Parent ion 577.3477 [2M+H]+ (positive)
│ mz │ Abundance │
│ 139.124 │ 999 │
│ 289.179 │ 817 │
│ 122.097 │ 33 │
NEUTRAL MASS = 288.1699
FORMULA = C14H20N6O
FRAGMENTS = 289.179 C14H21N6O+, 139.124 C8H15N2+, 122.097 C8H12N+
SMILES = Cn1ccn2c(CN3CC(N)C4(CCC4)C3)nnc2c1=O
INSTRUMENT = Bruker timsTOF Pro 2
COLLISION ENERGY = 40 eV
CCS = 227.5
